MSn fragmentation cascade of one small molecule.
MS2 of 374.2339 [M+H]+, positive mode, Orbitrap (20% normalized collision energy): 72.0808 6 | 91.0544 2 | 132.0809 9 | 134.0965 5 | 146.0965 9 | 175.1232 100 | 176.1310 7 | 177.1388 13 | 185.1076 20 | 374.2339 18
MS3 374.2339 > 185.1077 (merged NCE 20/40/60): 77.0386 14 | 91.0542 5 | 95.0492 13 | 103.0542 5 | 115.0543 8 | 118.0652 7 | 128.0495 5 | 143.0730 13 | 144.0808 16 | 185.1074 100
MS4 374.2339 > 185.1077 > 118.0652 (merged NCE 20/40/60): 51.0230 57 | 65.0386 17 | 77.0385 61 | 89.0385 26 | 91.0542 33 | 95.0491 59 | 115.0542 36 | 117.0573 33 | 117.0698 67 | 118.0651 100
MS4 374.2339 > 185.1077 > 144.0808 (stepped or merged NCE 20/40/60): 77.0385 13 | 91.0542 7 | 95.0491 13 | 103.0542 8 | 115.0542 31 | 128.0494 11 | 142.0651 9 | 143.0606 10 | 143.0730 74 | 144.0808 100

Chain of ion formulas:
C23H28N5+ -(C11H15N3)-> C12H13N2+ -(C4H5N)-> C8H8N+
C23H28N5+ -(C11H15N3)-> C12H13N2+ -(C2H3N)-> C10H10N+
Top-ranked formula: C23H27N5
State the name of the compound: SANT-1
Proposed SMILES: Cc1nn(-c2ccccc2)c(C)c1C=NN1CCN(Cc2ccccc2)CC1
